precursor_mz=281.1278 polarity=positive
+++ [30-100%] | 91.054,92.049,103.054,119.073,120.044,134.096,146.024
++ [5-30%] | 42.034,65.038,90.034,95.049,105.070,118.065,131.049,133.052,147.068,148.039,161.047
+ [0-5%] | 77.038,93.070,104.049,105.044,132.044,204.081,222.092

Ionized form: [M+H]+. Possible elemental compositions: C12H17ClN6 (+0.7 ppm), C7H14F2N8O2 (-0.9 ppm), C17H16N2O2 (-2.3 ppm), C10H13FN8O (+3.2 ppm), C10H21FN4S2 (+4.8 ppm); 12 CHNOPSFCl formulas within 5 ppm. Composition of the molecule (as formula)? C17H16N2O2. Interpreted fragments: 134.096 C9H12N+; 120.044 C7H6NO+; 119.073 C8H9N+. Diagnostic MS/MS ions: 91.054 = benzyl/tropylium. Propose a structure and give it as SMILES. CN1C(=O)c2ccccc2NC(=O)C1Cc1ccccc1. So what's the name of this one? cyclopeptine. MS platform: Orbitrap ID-X. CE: 60% (normalized).
